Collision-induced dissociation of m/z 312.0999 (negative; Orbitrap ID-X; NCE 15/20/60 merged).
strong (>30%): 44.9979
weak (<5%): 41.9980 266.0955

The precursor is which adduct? [M+HCOO]-
Formula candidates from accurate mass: C9H19Cl2N5 (-0.2 ppm), C12H14FN3O3 (-0.8 ppm), C15H13N3O2 (+3.4 ppm); 9 CHNOPSFCl formulas within 5 ppm
Which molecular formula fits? C12H14FN3O3
Write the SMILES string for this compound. NC(=O)C1CCN(c2ccc([N+](=O)[O-])cc2F)CC1
